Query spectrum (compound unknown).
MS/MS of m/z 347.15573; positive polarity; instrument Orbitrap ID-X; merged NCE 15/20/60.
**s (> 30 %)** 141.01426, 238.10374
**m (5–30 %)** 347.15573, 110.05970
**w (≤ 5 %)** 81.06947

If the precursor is [M+H]+, then M = 347.15573 - 1.0073 = 346.1485 Da.
Of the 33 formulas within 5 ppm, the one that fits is C19H20F2N2O2 (-2.4 ppm, RDBE 10).
Interpreting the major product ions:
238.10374 C13H14F2NO+, loss of C6H7NO
141.01426 C7H3F2O+, loss of C12H18N2O
110.05970 C6H8NO+, loss of C13H13F2NO
Fragmentation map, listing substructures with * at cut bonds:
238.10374 *CC1CCN(C(=O)c2c(F)cccc2F)CC1
141.01426 *C(=O)c1c(F)cccc1F
110.05970 *Oc1ncccc1C
The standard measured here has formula C19H20F2N2O2 and structure Cc1cccnc1OCC1CCN(C(=O)c2c(F)cccc2F)CC1.
